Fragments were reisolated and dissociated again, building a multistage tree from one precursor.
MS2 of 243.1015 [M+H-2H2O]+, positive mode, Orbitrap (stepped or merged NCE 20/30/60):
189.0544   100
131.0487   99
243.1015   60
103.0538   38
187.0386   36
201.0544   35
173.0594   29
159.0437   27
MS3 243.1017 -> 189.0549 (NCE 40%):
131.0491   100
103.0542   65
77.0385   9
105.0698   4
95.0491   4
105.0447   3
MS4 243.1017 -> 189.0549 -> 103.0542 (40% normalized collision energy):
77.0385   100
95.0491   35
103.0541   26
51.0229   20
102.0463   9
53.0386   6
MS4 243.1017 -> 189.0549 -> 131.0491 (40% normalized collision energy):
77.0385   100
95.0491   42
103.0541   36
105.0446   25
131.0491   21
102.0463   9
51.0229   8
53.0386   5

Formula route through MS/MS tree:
C15H15O3+ -(C4H6)-> C11H9O3+ -(C3H2O3)-> C8H7+
C15H15O3+ -(C4H6)-> C11H9O3+ -(C2H2O2)-> C9H7O+
Elemental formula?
C15H18O5
Chemotaxonomic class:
Coumarins and derivatives
Classification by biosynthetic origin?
Shikimates and Phenylpropanoids; Coumarins; Simple coumarins
Give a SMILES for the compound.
COc1ccc2ccc(=O)oc2c1CC(O)C(C)(C)O
Compound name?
Meranzin
